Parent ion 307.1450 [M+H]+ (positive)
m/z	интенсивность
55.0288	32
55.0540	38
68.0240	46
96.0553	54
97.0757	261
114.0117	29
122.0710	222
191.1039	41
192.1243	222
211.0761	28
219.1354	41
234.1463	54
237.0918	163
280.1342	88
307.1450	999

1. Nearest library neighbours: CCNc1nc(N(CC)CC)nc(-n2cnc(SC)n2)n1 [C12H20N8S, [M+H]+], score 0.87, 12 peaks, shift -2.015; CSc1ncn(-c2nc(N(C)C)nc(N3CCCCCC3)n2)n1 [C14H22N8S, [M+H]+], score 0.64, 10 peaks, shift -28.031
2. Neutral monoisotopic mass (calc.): 306.1375
3. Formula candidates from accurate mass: C12H18N8S (+0.7 ppm), C17H23O3P (-2.5 ppm), C9H16F2N8O2 (+4.2 ppm); 19 CHNOPSFCl formulas within 5 ppm
4. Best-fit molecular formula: C12H18N8S
5. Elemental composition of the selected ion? C12H19N8S+
6. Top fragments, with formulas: 192.1243 C9H14N5+; 68.0240 C2H2N3+; 55.0540 C4H7+
7. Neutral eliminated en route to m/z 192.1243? C3H5N3S
8. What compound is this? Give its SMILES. CCNc1nc(N2CCCC2)nc(-n2cnc(SC)n2)n1
9. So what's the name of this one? N-ETHYL-4-[3-(METHYLSULFANYL)-1H-1,2,4-TRIAZOL-1-YL]-6-(PYRROLIDIN-1-YL)-1,3,5-TRIAZIN-2-AMINE
10. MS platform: Orbitrap ID-X
11. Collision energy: NCE 20/45/60 merged
